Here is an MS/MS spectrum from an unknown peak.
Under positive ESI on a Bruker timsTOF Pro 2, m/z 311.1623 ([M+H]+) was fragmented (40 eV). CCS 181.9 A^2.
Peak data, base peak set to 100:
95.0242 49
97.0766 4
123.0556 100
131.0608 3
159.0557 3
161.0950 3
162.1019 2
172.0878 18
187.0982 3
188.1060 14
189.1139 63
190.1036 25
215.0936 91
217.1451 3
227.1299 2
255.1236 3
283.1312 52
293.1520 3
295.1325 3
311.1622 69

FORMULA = C16H18N6O
SMILES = CCn1cc(C(=O)Nc2cccc(-c3nnc(C)n3C)c2)cn1
NAME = N-[3-(4,5-dimethyl-4H-1,2,4-triazol-3-yl)phenyl]-1-ethyl-1H-pyrazole-4-carboxamide
